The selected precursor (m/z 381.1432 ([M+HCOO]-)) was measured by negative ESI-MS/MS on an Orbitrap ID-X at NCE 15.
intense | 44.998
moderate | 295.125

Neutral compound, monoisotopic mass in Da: 336.1449
Give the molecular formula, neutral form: C18H19F3N2O
Precursor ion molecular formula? C19H20F3N2O3-
Major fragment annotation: 295.125 C18H16FN2O-
SMILES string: NC(CNC(=O)CC(c1ccccc1)C(F)(F)F)c1ccccc1
